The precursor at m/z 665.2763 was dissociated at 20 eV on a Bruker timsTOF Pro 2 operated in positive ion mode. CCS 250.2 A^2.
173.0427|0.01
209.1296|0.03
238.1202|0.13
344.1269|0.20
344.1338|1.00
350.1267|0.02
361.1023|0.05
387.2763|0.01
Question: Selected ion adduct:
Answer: [2M+Na]+
Question: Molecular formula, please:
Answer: C14H19N5O4
Question: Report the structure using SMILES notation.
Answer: Cc1nc(CN2CCN(C(=O)CN3C(=O)CCC3=O)CC2)no1
